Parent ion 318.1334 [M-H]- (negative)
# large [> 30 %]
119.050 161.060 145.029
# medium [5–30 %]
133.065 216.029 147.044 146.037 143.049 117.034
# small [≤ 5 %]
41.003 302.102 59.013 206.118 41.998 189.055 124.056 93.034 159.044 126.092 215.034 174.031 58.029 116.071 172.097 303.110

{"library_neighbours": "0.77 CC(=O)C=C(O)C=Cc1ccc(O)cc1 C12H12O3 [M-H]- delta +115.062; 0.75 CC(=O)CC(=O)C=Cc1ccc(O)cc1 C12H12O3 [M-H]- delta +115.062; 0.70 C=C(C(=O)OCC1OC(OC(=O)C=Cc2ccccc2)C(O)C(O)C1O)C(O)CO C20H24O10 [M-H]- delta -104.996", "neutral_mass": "319.1420", "formula": "C17H21NO5", "fragments": "216.029 C11H6NO4-; 161.060 C10H9O2-; 145.029 C9H5O2-; 133.065 C9H9O-; 119.050 C8H7O-", "smiles": "CCOCCCN1C(=O)C(O)=C(C(C)=O)C1c1ccc(O)cc1", "instrument": "Orbitrap ID-X", "collision_energy": "NCE 60"}
